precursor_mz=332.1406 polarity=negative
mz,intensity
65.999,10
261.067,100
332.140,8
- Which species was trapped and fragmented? [M-H]-
- Formula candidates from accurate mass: C20H19N3O2 (+0.4 ppm), C10H17F2N9O2 (+1.6 ppm), C9H25Cl2N7O2 (+9.6 ppm); 47 CHNOPSFCl formulas within 10 ppm
- Which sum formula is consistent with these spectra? C20H19N3O2
- functional_groups: amide; benzene ring; pyrrolidine; pyrimidine
- Can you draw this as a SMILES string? O=C(Cc1nc2ccc(-c3ccccc3)cc2c(=O)[nH]1)N1CCCC1
- Instrument: Bruker timsTOF Pro 2
- CE: 40 eV
- CCS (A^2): 188.3
